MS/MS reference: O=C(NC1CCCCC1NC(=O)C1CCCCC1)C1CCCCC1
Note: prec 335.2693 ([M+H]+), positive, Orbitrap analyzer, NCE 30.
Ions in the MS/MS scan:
335.2694 : 13; 225.1962 : 87; 208.1696 : 100; 207.1856 : 67; 128.1069 : 5; 98.0963 : 66; 83.0854 : 22
